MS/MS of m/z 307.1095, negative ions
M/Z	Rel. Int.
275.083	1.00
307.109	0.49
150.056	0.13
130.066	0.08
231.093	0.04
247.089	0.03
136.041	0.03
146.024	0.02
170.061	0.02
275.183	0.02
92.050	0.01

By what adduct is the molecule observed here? [M-H]-
Which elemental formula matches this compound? C18H16N2O3
Suggested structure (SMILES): COC(=O)c1ccccc1NC(=O)Cc1c[nH]c2ccccc12
Name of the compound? methyl 2-[2-(1H-indol-3-yl)acetamido]benzoate
Which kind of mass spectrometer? Bruker timsTOF Pro 2
Energy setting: 20 eV
Collision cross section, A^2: 168.2
